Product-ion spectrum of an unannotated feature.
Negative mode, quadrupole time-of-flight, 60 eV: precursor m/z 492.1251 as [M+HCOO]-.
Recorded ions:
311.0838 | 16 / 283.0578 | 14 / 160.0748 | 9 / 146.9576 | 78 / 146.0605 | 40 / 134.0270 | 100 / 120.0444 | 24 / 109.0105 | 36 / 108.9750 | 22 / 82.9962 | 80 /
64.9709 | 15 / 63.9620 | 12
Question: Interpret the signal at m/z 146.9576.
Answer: C4H3O2S2-
Question: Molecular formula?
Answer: C21H25N3O4S2
Question: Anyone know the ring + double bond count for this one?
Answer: 11
Question: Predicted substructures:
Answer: amide; sulfonamide; benzene ring; piperidine; pyrrolidine; thiophene
Question: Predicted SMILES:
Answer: O=C(NC1CCN(C(=O)c2sccc2S(=O)(=O)N2CCCC2)CC1)c1ccccc1
